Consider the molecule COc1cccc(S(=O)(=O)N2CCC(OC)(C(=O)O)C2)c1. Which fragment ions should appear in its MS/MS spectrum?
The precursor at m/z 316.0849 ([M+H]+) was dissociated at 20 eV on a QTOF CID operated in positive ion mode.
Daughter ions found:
HIGH: 98.0606 [C5H8NO+]. MID: 270.0799 [C12H16NO4S+]	107.0496 [C7H7O+]	171.0120 [C7H7O3S+]. LOW: 100.0773 [C5H10NO+]	316.0847 [C13H18NO6S+]	238.0539 [C11H12NO3S+].
